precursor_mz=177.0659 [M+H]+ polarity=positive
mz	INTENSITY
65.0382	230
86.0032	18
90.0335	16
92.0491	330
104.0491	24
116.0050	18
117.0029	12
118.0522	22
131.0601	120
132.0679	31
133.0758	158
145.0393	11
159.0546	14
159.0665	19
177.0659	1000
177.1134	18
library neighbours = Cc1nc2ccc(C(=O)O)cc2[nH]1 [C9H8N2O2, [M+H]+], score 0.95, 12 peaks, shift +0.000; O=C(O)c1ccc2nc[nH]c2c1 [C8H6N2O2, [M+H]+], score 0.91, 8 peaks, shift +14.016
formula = C9H8N2O2
precursor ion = C9H9N2O2+
smiles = Cn1cnc2cc(C(=O)O)ccc21
instrument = Orbitrap ID-X
collision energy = merged NCE 20/45/60
